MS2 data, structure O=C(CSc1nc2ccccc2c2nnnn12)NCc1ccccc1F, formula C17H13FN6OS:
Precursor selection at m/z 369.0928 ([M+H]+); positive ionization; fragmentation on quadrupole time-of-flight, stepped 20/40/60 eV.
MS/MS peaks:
strong (>30%): 109.045 [C7H6F+] 150.025 216.023
medium (5-30%): 161.017 188.028 144.056 190.044 134.007 83.029 324.060 149.017
weak (<5%): 341.087 152.022 218.021 118.053 106.053
